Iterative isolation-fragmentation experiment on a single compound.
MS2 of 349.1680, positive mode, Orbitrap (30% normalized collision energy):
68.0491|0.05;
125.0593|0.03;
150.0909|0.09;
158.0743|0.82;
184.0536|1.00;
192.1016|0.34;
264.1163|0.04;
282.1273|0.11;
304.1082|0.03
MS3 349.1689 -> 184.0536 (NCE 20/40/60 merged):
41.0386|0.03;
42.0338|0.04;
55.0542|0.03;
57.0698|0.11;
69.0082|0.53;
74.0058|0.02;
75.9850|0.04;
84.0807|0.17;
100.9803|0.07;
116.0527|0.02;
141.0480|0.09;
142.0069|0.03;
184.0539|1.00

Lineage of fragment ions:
C17H25N4O2S+ -(C10H15NO)-> C7H10N3OS+
Adduct:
[M+H]+
Which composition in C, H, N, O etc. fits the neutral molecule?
C17H24N4O2S
Assigned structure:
CC(C)Cc1nnc(NC(=O)CC2(n3cccc3)CCOCC2)s1
Which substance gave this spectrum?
EiM08-38804
